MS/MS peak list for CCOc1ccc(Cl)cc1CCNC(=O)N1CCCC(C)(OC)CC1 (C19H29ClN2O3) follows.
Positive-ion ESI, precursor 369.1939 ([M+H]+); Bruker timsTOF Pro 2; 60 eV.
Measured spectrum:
67.0550 338 C5H7+
77.0393 234 C6H5+
81.0707 297 C6H9+
83.0862 522 C6H11+
91.0547 599 C7H7+
93.0707 351 C7H9+
95.0862 913 C7H11+
96.0820 864 C6H10N+
110.0970 378 C7H12N+
112.1125 398 C7H14N+
120.0575 275
155.0264 999 C8H8ClO+
Ion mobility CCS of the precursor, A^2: 183.8
